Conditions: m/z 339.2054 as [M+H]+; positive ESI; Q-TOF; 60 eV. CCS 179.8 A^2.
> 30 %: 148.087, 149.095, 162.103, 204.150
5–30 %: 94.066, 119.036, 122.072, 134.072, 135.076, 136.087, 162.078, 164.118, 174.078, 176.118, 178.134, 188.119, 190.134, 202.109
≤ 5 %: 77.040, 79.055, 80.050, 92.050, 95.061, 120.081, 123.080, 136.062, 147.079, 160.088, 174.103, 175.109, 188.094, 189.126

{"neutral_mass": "338.1967", "formula": "C17H22N8", "groups": "piperidine; imidazole; pyrimidine", "smiles": "c1nc(N2CCCC(c3nnc4n3CCCCC4)C2)c2[nH]cnc2n1"}
